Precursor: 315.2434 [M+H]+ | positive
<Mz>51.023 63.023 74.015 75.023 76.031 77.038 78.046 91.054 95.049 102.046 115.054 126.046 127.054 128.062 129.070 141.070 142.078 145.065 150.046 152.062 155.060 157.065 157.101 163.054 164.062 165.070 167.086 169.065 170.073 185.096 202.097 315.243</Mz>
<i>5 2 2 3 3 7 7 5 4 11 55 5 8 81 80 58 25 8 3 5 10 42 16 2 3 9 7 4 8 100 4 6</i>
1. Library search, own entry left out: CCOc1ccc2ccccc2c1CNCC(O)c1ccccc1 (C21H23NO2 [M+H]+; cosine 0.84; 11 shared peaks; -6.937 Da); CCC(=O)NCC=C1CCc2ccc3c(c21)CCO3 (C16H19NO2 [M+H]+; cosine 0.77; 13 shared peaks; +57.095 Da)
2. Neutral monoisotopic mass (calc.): 314.2358
3. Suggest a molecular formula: C20H30N2O
4. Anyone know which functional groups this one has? secondary amine; tertiary amine; benzene ring
5. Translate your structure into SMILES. C(CCN(CC)CC)NCc1c(OCC)ccc2ccccc12
6. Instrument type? Orbitrap ID-X, MSn scans merged into one pseudo-MS2
7. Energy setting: stepped or merged NCE 20/30/40/60
